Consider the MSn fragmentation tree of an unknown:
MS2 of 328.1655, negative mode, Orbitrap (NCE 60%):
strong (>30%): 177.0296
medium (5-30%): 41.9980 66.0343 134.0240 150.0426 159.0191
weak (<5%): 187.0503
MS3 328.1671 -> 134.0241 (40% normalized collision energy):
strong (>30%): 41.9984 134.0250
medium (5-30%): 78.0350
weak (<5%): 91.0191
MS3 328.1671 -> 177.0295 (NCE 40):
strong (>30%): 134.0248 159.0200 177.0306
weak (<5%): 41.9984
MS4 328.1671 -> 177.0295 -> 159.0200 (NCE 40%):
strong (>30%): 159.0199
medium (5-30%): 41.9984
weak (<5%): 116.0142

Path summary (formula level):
C18H22N3O3- -(C11H18N2O)-> C7H4NO2-
C18H22N3O3- -(C10H17N)-> C8H5N2O3- -(H2O)-> C8H3N2O2-
{"adduct": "[M-H]-", "formula": "C18H23N3O3", "smiles": "COc1ccc(C(N)=O)cc1NC(=O)C(CC(C)C)n1cccc1"}
